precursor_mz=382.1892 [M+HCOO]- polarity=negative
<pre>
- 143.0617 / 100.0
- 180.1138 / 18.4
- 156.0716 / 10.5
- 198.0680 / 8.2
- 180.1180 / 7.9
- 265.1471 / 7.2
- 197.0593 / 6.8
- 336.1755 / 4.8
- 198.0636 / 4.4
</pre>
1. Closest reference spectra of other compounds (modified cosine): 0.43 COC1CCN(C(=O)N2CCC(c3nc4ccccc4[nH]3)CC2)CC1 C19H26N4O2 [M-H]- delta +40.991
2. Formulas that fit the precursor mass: C16H32FNOS2 (+0.2 ppm), C19H23N5O (+2.2 ppm), C19H31NS2 (+3.6 ppm), C17H33Cl2NO (-8.7 ppm); 22 CHNOPSFCl formulas within 10 ppm
3. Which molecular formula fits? C19H23N5O
4. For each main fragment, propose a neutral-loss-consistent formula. 198.0680 C11H8N3O-, 156.0716 C10H8N2-, 143.0617 C9H7N2-
5. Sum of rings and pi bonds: 11
6. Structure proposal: n1(CC)cc(C(=O)NCc2ccc(-c3ccn[nH]3)cc2)c(C(C)C)n1
7. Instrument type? Bruker timsTOF Pro 2
8. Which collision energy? 60 eV
9. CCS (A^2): 201.7
